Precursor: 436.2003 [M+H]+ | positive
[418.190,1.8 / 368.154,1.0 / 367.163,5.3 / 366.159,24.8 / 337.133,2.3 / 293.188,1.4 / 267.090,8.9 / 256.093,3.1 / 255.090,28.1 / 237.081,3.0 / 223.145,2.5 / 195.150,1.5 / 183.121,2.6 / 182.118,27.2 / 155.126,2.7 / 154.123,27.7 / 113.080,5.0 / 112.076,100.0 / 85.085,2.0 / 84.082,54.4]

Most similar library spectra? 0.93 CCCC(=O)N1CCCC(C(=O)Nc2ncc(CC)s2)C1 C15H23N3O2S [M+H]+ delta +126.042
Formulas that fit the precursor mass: C22H30ClN3O4 (+1.2 ppm), C21H35Cl2NO4 (-3.0 ppm), C23H31ClFN3S (+4.4 ppm), C14H27FN9O4P (+5.2 ppm), C19H30FNO9 (+5.9 ppm); 142 CHNOPSFCl formulas within 10 ppm
Elemental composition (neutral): C22H30ClN3O4
Annotate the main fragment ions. 255.090 C12H16ClN2O2+, 112.076 C6H10NO+, 84.082 C5H10N+
Present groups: amide, phenol, benzene ring, piperidine, aryl chloride
Structure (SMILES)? CCCC(=O)N1CCCC(C(=O)N2CCC(C(=O)Nc3cc(Cl)ccc3O)CC2)C1
Name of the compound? 1-(1-butanoylpiperidine-3-carbonyl)-N-(5-chloro-2-hydroxyphenyl)piperidine-4-carboxamide
Which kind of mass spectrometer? Bruker timsTOF Pro 2
Energy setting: 40 eV
CCS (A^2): 204.3
